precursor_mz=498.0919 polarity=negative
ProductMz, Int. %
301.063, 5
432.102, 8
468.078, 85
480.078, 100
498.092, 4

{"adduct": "[M-H]-", "neutral_mass": "499.0978", "candidate_formulas": "C26H20ClF2NO5 (-1.3 ppm), C27H21ClF3NOS (+1.5 ppm), C15H22ClF4N3O9 (+2.2 ppm), C24H20Cl2FN5O2 (+2.7 ppm); 227 CHNOPSFCl formulas within 5 ppm", "formula": "C24H20Cl2FN5O2", "fragments": "480.078 C24H17Cl2FN5O-; 468.078 C23H17Cl2FN5O-; 432.102 C23H16ClFN5O-", "class": "Organic acids and derivatives > Carboxylic acids and derivatives > Carboxylic acid derivatives", "name": "VX-11e", "smiles": "Cc1cnc(Nc2ccc(F)cc2Cl)nc1-c1c[nH]c(C(=O)NC(CO)c2cccc(Cl)c2)c1", "instrument": "Orbitrap ID-X", "collision_energy": "30% (normalized)"}
